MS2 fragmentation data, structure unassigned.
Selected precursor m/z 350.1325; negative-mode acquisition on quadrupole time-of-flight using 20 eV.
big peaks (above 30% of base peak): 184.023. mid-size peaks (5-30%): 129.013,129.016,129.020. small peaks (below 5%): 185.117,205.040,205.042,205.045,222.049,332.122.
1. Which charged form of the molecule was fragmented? [M-H]-
2. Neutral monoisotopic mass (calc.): 351.1394
3. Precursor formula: C17H18F2N3O3-
4. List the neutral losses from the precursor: H2O (water) to 332.122
5. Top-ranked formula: C17H19F2N3O3
6. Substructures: amide, benzene ring, aryl fluoride
7. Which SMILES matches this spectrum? O=C(Cc1noc(COc2cc(F)cc(F)c2)n1)NC1CCCCC1
